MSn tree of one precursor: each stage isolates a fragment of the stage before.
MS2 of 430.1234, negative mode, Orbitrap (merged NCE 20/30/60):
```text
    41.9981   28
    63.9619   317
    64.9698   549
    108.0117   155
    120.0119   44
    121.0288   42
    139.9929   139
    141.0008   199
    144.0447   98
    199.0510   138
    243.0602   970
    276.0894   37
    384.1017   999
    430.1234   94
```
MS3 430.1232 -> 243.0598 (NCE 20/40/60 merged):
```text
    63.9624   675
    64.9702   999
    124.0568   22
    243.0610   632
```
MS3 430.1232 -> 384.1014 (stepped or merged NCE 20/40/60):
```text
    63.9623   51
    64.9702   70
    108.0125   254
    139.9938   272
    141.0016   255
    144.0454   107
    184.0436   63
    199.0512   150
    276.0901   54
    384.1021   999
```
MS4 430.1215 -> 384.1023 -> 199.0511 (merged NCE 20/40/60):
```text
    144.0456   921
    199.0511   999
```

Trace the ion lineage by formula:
C21H21FN3O4S- -(C2H3F)-> C19H18N3O4S-
{"adduct": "[M-H]-", "formula": "C21H22FN3O4S", "smiles": "O=C(NCCS(=O)(=O)N1CCN(c2ccccc2F)CC1)c1cc2ccccc2o1"}
